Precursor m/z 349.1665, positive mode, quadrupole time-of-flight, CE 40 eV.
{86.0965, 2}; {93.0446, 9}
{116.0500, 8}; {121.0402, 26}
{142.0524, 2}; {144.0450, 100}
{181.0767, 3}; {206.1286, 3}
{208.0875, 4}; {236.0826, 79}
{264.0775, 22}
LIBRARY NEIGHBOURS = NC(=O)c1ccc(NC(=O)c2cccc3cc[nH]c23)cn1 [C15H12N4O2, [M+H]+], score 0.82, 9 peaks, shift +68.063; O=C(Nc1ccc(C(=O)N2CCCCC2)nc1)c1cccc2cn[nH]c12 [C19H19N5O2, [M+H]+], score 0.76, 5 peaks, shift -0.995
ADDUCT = [M+H]+
FORMULA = C20H20N4O2
PRECURSOR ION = C20H21N4O2+
FRAGMENTS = 264.0775 C15H10N3O2+, 236.0826 C14H10N3O+, 208.0875 C13H10N3+, 206.1286 C11H16N3O+, 144.0450 C9H6NO+, 121.0402 C6H5N2O+, 116.0500 C8H6N+, 93.0446 C5H5N2+
SMILES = O=C(Nc1ccc(C(=O)N2CCCCC2)nc1)c1cccc2cc[nH]c12
